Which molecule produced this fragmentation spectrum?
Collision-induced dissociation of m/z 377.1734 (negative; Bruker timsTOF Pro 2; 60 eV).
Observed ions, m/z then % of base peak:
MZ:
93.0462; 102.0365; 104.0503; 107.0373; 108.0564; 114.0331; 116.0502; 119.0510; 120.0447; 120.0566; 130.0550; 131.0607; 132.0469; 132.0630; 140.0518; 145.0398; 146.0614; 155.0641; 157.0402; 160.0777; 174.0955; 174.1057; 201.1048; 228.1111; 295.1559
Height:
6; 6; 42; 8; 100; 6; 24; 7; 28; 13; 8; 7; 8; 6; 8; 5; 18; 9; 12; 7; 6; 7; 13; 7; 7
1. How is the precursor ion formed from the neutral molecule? [M-H]-
2. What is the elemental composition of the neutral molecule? C20H22N6O2
3. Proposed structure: Cc1ccc(N2CCCC(NC(=O)c3ccc(-n4cc[nH]c4=O)cc3)C2)nn1
